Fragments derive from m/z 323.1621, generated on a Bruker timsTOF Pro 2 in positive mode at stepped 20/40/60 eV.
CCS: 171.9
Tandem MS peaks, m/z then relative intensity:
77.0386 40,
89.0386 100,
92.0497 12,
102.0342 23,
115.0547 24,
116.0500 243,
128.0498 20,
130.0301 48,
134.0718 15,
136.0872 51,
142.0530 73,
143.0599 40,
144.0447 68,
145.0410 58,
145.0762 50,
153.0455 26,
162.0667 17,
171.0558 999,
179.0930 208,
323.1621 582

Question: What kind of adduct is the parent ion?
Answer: [M+H]+
Question: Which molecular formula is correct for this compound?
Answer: C17H18N6O
Question: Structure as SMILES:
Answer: O=C(c1ccnn1-c1ccccc1)N1CCCC(c2nnc[nH]2)C1
